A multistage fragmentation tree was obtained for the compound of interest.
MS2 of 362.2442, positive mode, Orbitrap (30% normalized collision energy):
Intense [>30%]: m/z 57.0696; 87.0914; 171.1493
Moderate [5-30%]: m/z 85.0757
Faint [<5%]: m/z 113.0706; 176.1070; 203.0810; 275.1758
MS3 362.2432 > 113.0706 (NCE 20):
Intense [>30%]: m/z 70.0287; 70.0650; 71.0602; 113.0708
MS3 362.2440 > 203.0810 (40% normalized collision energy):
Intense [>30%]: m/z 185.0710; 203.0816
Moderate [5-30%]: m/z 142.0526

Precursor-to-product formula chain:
C20H32N3O3+ -(C15H23NO2)-> C5H9N2O+
C20H32N3O3+ -(C9H21NO)-> C11H11N2O2+
{"adduct": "[M+H]+", "formula": "C20H31N3O3", "smiles": "c1(CCCNC(=O)N2CCN(C(=O)C(C)(C)C)CC2)cccc(OC)c1"}
